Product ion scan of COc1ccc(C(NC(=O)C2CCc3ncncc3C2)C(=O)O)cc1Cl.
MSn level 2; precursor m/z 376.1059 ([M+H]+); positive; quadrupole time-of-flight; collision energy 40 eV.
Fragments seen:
#1 133.077; 100
#2 199.016; 44
#3 171.021; 29
#4 164.047; 19
#5 170.037; 15
#6 143.026; 10
#7 178.098; 9
#8 161.072; 8
#9 131.061; 7
#10 106.066; 7
#11 179.084; 6
#12 108.058; 4
#13 155.026; 4
#14 79.055; 2
CCS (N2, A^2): 187.4
